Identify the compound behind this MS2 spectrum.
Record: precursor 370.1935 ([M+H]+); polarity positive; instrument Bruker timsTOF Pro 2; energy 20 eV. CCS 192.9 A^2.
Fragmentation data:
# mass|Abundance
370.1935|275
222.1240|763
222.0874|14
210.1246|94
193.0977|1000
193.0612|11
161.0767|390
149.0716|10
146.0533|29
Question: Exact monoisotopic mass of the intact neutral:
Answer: 369.1853
Question: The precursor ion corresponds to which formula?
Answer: C21H25FN3O2+
Question: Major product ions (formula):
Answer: 222.1240 C11H16N3O2+, 210.1246 C10H16N3O2+, 193.0977 C10H13N2O2+, 161.0767 C11H10F+
Question: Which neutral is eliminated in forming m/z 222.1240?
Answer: C10H9F
Question: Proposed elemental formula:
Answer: C21H24FN3O2
Question: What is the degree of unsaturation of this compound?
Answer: 11
Question: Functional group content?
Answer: amide; benzene ring; pyrazole; aryl fluoride
Question: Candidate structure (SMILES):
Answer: c1(F)ccccc1C1=CCN(C(=O)c2nn(C)c3c2CC(C)OC3C)CC1
